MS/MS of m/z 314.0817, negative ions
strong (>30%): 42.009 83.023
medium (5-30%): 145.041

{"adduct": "[M-H]-", "neutral_mass": "315.0887", "formula": "C15H14ClN5O", "fragments": "83.023 CHN5-", "rdbe": "11", "smiles": "Clc1ccc(COc2ccc(CNc3nn[nH]n3)cc2)cc1", "instrument": "Orbitrap ID-X", "collision_energy": "60% (normalized)"}
